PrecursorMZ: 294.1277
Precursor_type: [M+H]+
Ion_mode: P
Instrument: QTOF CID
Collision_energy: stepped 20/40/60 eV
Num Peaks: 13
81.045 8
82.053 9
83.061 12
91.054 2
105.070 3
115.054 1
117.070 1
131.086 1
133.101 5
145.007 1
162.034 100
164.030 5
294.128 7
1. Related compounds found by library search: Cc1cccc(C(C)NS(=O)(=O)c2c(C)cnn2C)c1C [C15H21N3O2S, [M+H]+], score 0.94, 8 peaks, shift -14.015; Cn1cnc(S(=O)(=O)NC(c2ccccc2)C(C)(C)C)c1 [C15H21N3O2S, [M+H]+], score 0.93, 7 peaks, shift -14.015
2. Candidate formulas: C14H16F5N (+0.5 ppm), C14H19N3O2S (+2.1 ppm), C8H19ClF3N5O (-8.9 ppm); 27 CHNOPSFCl formulas within 10 ppm
3. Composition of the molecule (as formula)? C14H19N3O2S
4. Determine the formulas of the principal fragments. 133.101 C10H13+, 83.061 C4H7N2+, 82.053 C4H6N2+, 81.045 C4H5N2+
5. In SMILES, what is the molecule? Cc1cc(C)cc(C(C)NS(=O)(=O)c2cn(C)cn2)c1
